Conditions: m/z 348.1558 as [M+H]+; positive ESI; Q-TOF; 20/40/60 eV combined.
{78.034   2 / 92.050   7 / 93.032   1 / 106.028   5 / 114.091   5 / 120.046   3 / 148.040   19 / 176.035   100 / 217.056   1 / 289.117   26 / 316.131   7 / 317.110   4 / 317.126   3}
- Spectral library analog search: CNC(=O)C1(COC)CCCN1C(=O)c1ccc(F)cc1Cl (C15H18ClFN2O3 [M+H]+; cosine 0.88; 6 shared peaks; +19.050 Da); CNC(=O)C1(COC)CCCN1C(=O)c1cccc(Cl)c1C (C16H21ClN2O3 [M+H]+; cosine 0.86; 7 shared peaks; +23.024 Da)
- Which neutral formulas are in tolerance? C10H27ClN5O4P (-1.1 ppm), C17H21N3O5 (+1.2 ppm), C17H21F4NO2 (-6.7 ppm), C17H22ClN5O (-8.0 ppm); 61 CHNOPSFCl formulas within 10 ppm
- What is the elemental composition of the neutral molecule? C17H21N3O5
- What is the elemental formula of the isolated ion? C17H22N3O5+
- Propose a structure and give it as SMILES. c1cc2c(cc1C(=O)N1CCCC1(COC)C(=O)NC)OCC(=O)N2
- Which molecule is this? 2-(methoxymethyl)-N-methyl-1-(3-oxo-3,4-dihydro-2H-1,4-benzoxazine-7-carbonyl)pyrrolidine-2-carboxamide
